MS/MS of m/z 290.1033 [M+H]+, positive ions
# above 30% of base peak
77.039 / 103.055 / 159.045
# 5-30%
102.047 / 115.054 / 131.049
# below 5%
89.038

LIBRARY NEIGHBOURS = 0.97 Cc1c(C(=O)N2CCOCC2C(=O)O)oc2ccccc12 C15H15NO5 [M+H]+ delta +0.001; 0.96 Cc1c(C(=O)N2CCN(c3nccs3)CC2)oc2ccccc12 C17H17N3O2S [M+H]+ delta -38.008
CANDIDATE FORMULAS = C8H15N7O3S (+1.1 ppm), C16H11N5O (-1.2 ppm), C7H17ClFN5O4 (+2.5 ppm), C15H15NO5 (+3.5 ppm), C10H13F2N5O3 (-9.1 ppm); 33 CHNOPSFCl formulas within 10 ppm
FORMULA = C15H15NO5
FRAGMENTS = 159.045 C10H7O2+, 103.055 C8H7+, 77.039 C6H5+
SMILES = Cc1c(C(=O)N2CCOC(C(=O)O)C2)oc2ccccc12
INSTRUMENT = Bruker timsTOF Pro 2
COLLISION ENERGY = 60 eV
CCS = 162.1
